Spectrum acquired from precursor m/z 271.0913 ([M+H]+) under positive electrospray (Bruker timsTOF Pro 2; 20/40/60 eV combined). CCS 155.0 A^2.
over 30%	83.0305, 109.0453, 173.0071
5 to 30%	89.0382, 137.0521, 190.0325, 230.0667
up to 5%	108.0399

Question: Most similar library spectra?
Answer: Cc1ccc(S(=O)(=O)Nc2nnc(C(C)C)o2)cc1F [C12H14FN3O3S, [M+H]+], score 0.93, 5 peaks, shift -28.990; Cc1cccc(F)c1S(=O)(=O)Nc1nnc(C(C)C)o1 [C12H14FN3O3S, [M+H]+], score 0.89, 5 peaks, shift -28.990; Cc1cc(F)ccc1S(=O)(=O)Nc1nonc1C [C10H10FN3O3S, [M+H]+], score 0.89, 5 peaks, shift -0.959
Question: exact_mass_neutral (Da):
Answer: 270.0838
Question: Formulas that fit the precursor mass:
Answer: C12H15FN2O2S (+0.7 ppm), C13H16FO3P (+7.1 ppm), C12H10N6O2 (-9.3 ppm); 28 CHNOPSFCl formulas within 10 ppm
Question: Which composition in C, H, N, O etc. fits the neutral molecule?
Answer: C12H15FN2O2S
Question: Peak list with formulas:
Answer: 230.0667 C10H13FNO2S+; 173.0071 C7H6FO2S+; 109.0453 C7H6F+
Question: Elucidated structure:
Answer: CCC(CC#N)NS(=O)(=O)c1c(C)cccc1F
